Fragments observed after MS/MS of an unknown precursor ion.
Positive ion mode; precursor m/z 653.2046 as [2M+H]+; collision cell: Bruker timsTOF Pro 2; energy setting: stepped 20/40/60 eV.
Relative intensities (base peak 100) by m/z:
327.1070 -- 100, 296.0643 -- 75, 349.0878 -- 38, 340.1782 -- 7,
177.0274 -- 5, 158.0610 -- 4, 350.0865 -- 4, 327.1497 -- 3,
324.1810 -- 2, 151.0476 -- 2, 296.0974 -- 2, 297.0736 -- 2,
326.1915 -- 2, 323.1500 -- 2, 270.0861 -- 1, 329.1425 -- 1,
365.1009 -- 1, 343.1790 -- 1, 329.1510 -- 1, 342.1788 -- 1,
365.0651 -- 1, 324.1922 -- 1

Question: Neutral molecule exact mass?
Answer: 326.0991
Question: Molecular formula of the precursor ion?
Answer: C28H27F6N8O4+
Question: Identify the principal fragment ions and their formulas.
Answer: 296.0643 C13H9F3N3O2+; 177.0274 C6H4F3N2O+
Question: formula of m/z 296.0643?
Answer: C13H9F3N3O2+
Question: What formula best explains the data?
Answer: C14H13F3N4O2
Question: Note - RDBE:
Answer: 9
Question: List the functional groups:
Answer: amide, benzene ring, pyrazole, trifluoromethyl
Question: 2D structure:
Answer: CNC(=O)c1cccc(NC(=O)c2cnn(CC(F)(F)F)c2)c1
Question: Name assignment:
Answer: N-[3-(methylcarbamoyl)phenyl]-1-(2,2,2-trifluoroethyl)-1H-pyrazole-4-carboxamide
